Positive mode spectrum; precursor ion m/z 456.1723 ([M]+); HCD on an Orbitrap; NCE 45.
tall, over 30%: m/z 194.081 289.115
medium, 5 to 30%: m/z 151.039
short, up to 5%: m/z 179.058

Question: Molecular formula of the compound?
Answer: C28H27NO3P+
Question: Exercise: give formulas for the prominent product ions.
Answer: 289.115 C20H18P+; 194.081 C10H12NO3+; 151.039 C8H7O3+
Question: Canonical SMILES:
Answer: COc1cc(C(=O)NCC[P+](c2ccccc2)(c2ccccc2)c2ccccc2)ccc1O
